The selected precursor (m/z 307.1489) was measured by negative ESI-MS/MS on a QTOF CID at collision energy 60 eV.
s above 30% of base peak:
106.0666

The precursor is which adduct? [M-H]-. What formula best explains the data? C16H24N2O2S. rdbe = 6. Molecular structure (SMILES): C(C(=O)Nc1cccc(C)c1)C(C)NCC1(O)CCSC1. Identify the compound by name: 3-{[(3-hydroxythiolan-3-yl)methyl]amino}-N-(3-methylphenyl)butanamide.
